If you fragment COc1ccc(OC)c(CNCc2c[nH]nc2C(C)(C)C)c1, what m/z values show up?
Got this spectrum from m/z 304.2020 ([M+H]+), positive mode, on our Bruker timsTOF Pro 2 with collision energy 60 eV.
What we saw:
137.1076:14
122.0842:100
121.0762:19
121.0648:29
109.0756:5
107.0611:4
106.0414:4
95.0605:27
94.0652:2
91.0544:31
83.0607:9
81.0447:4
80.0495:5
78.0460:9
77.0389:15
65.0388:2
